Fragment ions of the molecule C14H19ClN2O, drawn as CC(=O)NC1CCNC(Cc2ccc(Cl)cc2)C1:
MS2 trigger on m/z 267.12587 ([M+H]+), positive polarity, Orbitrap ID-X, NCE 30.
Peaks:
         m/z      rel_int
=========================
    56.04934           44
    60.04423          110
    86.05984          143
   125.01515          272
   163.03081           54
   180.05766          128
   191.06264           40
   206.07359           37
   208.08905         1000
   250.09948          511
   267.12644          660
